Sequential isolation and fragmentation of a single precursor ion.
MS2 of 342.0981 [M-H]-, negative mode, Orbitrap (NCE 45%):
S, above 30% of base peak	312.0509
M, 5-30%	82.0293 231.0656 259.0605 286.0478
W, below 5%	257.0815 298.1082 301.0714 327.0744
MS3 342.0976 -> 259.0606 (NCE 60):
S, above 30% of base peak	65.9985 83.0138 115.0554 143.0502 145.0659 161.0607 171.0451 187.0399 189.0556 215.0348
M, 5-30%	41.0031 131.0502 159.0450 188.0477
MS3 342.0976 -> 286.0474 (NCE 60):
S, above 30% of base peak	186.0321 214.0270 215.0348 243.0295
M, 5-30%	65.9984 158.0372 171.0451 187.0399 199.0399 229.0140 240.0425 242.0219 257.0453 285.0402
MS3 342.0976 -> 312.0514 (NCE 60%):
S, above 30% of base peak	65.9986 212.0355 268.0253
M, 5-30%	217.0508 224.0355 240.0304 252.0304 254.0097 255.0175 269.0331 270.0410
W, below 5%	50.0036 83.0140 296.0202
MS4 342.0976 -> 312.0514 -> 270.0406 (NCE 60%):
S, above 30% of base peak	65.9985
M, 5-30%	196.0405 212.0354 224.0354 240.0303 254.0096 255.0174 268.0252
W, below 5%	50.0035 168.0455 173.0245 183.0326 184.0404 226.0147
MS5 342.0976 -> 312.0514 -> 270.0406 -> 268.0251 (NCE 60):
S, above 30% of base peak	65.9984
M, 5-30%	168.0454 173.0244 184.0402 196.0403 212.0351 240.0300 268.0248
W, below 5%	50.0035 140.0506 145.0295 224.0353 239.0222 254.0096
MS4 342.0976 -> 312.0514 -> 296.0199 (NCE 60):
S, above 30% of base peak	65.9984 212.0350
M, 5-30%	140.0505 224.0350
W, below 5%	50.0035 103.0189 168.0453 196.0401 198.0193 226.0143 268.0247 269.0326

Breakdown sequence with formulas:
C18H16NO6- -(C4H5NO)-> C14H11O5-
C18H16NO6- -(C3H6N)-> C15H10O6-
C18H16NO6- -(C2H6)-> C16H10NO6- -(C2H2O)-> C14H8NO5- -(H2)-> C14H6NO5-
C18H16NO6- -(C2H6)-> C16H10NO6- -(CH4)-> C15H6NO6-
What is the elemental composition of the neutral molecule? C18H17NO6. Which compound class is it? Benzenoids > Benzene and substituted derivatives. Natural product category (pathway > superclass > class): Polyketides / Aromatic polyketides. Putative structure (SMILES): CC(=O)c1c(O)c(C)c(O)c2c1OC1=CC(=O)C(=C(C)N)C(=O)C12C. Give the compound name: Usenamine A. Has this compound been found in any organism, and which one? Dolichousnea longissima.
